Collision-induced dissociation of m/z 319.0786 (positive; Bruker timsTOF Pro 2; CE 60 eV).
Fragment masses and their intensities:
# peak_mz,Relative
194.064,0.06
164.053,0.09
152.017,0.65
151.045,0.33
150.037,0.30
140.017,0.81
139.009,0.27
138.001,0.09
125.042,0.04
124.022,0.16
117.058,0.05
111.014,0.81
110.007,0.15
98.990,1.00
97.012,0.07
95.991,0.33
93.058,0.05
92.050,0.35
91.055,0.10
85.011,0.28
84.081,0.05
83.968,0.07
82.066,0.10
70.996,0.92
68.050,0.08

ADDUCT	[M+H]+
NEUTRAL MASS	318.0708
PRECURSOR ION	C12H19N2O4S2+
FRAGMENTS	111.014 C5H5NS+; 98.990 C4H3OS+; 70.996 C3H3S+
FORMULA	C12H18N2O4S2
RDBE	5
GROUPS	ester, methoxy, sulfonamide, thiazole
SMILES	COC(=O)c1nc(CCNS(=O)(=O)C2(C)CC2)sc1C
